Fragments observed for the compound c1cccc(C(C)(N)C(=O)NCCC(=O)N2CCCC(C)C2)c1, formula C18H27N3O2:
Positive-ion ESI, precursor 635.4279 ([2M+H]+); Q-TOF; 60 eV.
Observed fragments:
mz,intensity,formula
301.192,19,C18H25N2O2+
202.087,100,C12H12NO2+
160.077,38,C10H10NO+
154.124,43,C9H16NO+
131.049,28,C9H7O+
120.081,9,C8H10N+
103.055,16,C8H7+
100.113,88,C6H14N+
Collision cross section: 260.7
